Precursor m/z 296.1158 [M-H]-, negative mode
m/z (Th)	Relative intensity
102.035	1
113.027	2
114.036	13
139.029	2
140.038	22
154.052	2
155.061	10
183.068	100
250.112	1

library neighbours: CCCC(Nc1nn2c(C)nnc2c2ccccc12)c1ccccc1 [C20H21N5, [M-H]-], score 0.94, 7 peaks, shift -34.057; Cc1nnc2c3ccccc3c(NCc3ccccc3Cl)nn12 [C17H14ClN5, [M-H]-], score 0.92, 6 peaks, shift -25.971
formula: C15H15N5O2
fragments: 183.068 C10H7N4-
groups: carboxylic acid, benzene ring, pyrrolidine
smiles: Cc1nnc2c3ccccc3c(N3CCCC3C(=O)O)nn12
name: (2R)-1-{3-methyl-[1,2,4]triazolo[3,4-a]phthalazin-6-yl}pyrrolidine-2-carboxylic acid
instrument: Bruker timsTOF Pro 2
collision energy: 40 eV
ccs: 172.5
